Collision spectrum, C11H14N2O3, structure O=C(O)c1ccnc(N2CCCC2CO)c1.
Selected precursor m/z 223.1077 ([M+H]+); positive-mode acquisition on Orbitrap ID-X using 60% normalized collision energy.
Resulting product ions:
n|mass|rel. int.
1|41.0384|12
2|43.0177|17
3|55.0540|13
4|57.0333|14
5|65.0383|12
6|66.0335|28
7|67.0539|43
8|82.0648|17
9|131.0601|28
10|133.0758|14
11|139.0499|39
12|140.0339|100
13|151.0499|96
14|163.0500|20
15|177.0657|56
16|205.0969|23
